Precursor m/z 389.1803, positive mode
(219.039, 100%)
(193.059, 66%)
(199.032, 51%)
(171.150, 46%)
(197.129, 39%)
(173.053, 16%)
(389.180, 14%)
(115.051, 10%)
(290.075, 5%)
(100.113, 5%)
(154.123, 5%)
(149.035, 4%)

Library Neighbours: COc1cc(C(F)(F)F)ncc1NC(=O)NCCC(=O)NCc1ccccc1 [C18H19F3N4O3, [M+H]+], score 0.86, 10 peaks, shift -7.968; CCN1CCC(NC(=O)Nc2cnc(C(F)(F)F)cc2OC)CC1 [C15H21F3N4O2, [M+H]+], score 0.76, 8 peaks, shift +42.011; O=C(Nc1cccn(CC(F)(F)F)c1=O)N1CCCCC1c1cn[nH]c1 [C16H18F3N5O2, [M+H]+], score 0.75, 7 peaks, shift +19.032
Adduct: [M+H]+
Formula: C17H23F3N4O3
Fragments: 219.039 C8H6F3N2O2+, 199.032 C8H5F2N2O2+, 197.129 C10H17N2O2+, 193.059 C7H8F3N2O+, 171.150 C9H19N2O+
Groups: amide; methoxy; urea; pyridine; trifluoromethyl
Smiles: COc1cc(C(F)(F)F)ncc1NC(=O)NCCC(=O)NC1CCCCC1
Instrument: Bruker timsTOF Pro 2
Collision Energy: stepped 20/40/60 eV
Ccs: 193.6
